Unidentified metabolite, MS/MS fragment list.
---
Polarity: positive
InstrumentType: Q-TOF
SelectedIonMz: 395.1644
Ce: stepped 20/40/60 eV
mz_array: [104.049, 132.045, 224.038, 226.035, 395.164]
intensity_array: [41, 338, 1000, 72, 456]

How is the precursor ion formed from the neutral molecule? [M+H]+. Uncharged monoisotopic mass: 394.1562. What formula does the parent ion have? C19H27N2O5S+. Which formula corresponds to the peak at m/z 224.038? C10H10NO3S+. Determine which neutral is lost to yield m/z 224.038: C9H17NO2. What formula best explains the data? C19H26N2O5S. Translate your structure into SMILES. CC1CN(C(=O)c2ccc(N3CCCS3(=O)=O)cc2)CC2(CCOCC2)O1. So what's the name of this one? 2-(4-{2-methyl-1,9-dioxa-4-azaspiro[5.5]undecane-4-carbonyl}phenyl)-1lambda6,2-thiazolidine-1,1-dione.
